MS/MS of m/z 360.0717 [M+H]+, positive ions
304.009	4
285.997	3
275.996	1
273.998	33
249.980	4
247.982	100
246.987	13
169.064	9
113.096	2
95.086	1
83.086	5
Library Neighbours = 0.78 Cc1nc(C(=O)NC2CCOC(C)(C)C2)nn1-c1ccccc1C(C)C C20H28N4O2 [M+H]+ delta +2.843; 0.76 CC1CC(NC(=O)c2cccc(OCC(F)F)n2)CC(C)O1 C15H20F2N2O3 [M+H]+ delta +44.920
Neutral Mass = 359.0633
Formula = C17H18BrN3O
Smiles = CC1(C)CC(Nc2c(C#N)cnc3c(Br)cccc23)CCO1
Instrument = Bruker timsTOF Pro 2
Collision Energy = 40 eV
Ccs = 178.1
